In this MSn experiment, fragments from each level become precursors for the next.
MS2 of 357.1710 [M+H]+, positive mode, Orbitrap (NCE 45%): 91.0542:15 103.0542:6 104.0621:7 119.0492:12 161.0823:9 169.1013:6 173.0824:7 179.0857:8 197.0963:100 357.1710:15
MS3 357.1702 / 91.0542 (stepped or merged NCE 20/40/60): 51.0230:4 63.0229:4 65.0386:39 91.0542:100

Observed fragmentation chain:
C22H21N4O+, minus C15H14N4O gives C7H7+
1. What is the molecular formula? C22H20N4O
2. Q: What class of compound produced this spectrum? Diphenylethers
3. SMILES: Nc1ccc2ncnc(NCCc3ccc(Oc4ccccc4)cc3)c2c1
